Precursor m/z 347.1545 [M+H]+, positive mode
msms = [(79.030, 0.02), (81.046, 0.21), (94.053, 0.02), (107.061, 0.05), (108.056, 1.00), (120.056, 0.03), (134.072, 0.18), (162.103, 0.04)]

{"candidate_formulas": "C14H29ClFO4P (-1.1 ppm), C14H20F6N2O (-2.2 ppm), C17H22N4O2S (+2.5 ppm); 69 CHNOPSFCl formulas within 10 ppm", "formula": "C17H22N4O2S", "fragments": "134.072 C7H8N3+, 108.056 C5H6N3+, 81.046 C4H5N2+", "smiles": "CCS(=O)(=O)c1ccccc1NC1CCN(c2cccnn2)CC1", "instrument": "Bruker timsTOF Pro 2", "collision_energy": "60 eV", "ccs": "173.9"}
